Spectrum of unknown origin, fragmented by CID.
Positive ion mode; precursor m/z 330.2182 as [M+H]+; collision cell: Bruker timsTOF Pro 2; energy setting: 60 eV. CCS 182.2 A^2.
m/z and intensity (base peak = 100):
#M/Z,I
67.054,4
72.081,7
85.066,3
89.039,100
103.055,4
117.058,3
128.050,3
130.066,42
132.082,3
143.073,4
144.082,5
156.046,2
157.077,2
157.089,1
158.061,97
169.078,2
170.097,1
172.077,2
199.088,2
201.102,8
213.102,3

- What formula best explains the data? C19H27N3O2
- Structural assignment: CN(C)CCN(CC1CCCO1)C(=O)c1cc2ccccc2n1C
- Proposed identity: N-[2-(dimethylamino)ethyl]-1-methyl-N-[(oxolan-2-yl)methyl]-1H-indole-2-carboxamide
